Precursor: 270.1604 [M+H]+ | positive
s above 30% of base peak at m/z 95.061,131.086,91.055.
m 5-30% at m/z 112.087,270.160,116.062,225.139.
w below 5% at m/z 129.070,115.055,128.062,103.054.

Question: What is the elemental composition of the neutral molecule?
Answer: C16H19N3O
Question: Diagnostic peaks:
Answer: 91.055 = benzyl/tropylium
Question: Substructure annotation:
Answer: amide; benzene ring; pyrazole
Question: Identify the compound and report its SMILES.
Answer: Cn1ccc(CNC(=O)C2CCc3ccccc3C2)n1
Question: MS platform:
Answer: Bruker timsTOF Pro 2
Question: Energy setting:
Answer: stepped 20/40/60 eV
Question: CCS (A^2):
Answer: 163.2
